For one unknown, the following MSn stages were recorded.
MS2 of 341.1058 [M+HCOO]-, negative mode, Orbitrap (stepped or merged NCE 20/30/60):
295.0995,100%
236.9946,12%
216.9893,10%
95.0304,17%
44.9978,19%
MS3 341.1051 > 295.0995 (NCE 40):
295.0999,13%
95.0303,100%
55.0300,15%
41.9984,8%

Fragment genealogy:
C17H14FN4O3- -(CH2O2)-> C16H12FN4O-
{"formula": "C16H13FN4O", "smiles": "Cn1cnc(-c2cccc(NC(=O)c3ccc(F)cc3)c2)n1"}
